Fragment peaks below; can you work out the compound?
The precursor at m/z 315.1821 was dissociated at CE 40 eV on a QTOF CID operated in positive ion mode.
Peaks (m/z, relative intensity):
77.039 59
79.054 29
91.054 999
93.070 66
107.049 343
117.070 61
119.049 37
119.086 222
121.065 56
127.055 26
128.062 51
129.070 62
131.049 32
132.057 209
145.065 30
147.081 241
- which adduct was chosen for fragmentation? [M+H]+
- Anyone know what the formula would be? C17H22N4O2
- What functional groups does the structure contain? methoxy, tertiary amine, benzene ring, pyrrolidine
- Canonical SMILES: COC1CN(Cc2ccccc2OC2CC2)CC1c1c[nH]nn1
- Record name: 4-[(3S,4S)-1-[(2-cyclopropoxyphenyl)methyl]-4-methoxypyrrolidin-3-yl]-1H-1,2,3-triazole
